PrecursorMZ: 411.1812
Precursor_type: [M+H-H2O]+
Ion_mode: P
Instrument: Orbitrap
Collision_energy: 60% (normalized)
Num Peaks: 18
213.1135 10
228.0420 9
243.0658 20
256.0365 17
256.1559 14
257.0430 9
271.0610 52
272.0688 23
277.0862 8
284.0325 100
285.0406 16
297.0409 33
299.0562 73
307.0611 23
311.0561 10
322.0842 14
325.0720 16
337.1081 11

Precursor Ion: C24H27O6+
Fragments: 307.0611 C18H11O5+, 299.0562 C16H11O6+, 297.0409 C16H9O6+, 284.0325 C15H8O6+, 271.0610 C15H11O5+
Formula: C24H28O7
Rdbe: 11
Class: Organoheterocyclic compounds > Benzopyrans > 1-benzopyrans
Np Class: Shikimates and Phenylpropanoids; Xanthones
Smiles: COc1c(O)cc2oc3cc(O)c(CC=C(C)C)c(O)c3c(=O)c2c1CCC(C)(C)O
Name: Garcinone d
